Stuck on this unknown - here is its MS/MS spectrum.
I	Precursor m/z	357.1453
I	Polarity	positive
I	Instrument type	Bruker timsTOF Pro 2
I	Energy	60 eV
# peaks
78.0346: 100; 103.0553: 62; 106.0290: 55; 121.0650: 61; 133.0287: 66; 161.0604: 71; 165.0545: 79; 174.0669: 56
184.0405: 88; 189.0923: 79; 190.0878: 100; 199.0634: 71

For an [M+H]+ ion, the uncharged species has mass 357.1453 - 1.0073 = 356.1380 Da.
Accurate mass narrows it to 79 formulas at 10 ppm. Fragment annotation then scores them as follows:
C20H16N6O -1.5 ppm, 100%
C19H20N2O5 +2.3 ppm, 100%
C12H18ClFN10 -2.3 ppm, 100%
C17H17FN6O2 -4.7 ppm, 100%
Coverage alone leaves C19H20N2O5 and C20H16N6O tied. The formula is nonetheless C19H20N2O5 (+2.3 ppm, RDBE 11).
Going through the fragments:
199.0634 C12H9NO2+, loss of C7H12NO3
190.0878 C11H12NO2+, loss of C8H9NO3
189.0923 C12H13O2+, loss of C7H8N2O3
184.0405 C11H6NO2+, loss of C8H15NO3
161.0604 C10H9O2+, loss of C9H12N2O3
133.0287 C8H5O2+, loss of C11H16N2O3
78.0346 C5H4N+, loss of C14H17NO5
Our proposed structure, COc1ccc(C2CCCN2C(=O)c2ccc(C(=O)O)nc2)c(OC)c1, matches the formula C19H20N2O5.
Record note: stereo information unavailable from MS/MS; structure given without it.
